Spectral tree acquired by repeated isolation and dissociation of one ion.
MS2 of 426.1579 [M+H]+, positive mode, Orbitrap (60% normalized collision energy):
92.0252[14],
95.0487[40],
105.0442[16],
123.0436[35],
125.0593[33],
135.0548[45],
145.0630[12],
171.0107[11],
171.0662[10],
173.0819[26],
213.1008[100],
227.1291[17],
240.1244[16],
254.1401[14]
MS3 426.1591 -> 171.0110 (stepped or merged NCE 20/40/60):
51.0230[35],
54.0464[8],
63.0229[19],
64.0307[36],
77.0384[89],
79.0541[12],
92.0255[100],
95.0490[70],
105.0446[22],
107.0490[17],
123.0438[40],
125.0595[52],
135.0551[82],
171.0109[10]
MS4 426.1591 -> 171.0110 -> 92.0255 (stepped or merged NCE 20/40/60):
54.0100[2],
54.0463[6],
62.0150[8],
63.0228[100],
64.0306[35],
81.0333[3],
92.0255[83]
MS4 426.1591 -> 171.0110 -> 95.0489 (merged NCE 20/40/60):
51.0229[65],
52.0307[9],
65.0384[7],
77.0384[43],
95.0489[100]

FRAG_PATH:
C21H24N5O3S+ -(C14H17N5)-> C7H7O3S+ -(CH3O2S)-> C6H4O+
C21H24N5O3S+ -(C14H17N5)-> C7H7O3S+ -(CO2S)-> C6H7O+
Question: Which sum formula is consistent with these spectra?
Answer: C21H23N5O3S
Question: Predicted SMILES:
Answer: COc1ccc(S(=O)(=O)N(C)c2nc3ccccc3n3c(CC(C)C)nnc23)cc1
